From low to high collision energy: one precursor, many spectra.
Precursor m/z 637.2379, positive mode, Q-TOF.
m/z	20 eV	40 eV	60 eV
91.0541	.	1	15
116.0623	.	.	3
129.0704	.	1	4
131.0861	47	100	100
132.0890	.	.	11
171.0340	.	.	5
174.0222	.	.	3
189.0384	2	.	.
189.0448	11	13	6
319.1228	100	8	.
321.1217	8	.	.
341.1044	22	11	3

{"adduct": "[2M+H]+", "formula": "C15H18N4O2S", "name": "N-[cyclopropyl(phenyl)methyl]-2-(3-methanesulfinyl-4H-1,2,4-triazol-4-yl)acetamide", "smiles": "C(=O)(Cn1cnnc1S(C)=O)NC(c1ccccc1)C1CC1"}
